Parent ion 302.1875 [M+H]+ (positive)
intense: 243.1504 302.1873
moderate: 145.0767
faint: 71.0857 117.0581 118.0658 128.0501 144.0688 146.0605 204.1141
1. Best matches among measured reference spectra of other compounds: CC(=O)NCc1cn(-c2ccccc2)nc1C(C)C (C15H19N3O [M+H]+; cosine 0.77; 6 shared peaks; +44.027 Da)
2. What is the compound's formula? C17H23N3O2
3. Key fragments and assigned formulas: 243.1504 C15H19N2O+; 145.0767 C9H9N2+; 128.0501 C9H6N+
4. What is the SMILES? CCC(C)(C)C(=O)Nc1ccc2ccn(CC(=O)NC)c2c1
5. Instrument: Bruker timsTOF Pro 2
6. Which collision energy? stepped 20/40/60 eV
